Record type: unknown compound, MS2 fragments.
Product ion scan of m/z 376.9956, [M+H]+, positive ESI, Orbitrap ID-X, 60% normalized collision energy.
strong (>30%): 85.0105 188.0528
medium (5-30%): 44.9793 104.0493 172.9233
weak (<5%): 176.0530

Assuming [M+H]+, subtracting the adduct gives 376.9956 - 1.0073 = 375.9883 Da for the neutral.
The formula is C16H13BrN2O2S (+0.6 ppm, RDBE 11).
Fragment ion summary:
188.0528 C11H10NS+, loss of C5H4BrNO2
172.9233 C5H2BrO2+, loss of C11H12N2S
104.0493 C7H6N+, loss of C9H8BrNO2S
Give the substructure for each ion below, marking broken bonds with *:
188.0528 *CCc1csc(-c2ccccc2)n1
172.9233 *C(=O)c1ccc(Br)o1
Final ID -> O=C(NCCc1csc(-c2ccccc2)n1)c1ccc(Br)o1 | C16H13BrN2O2S
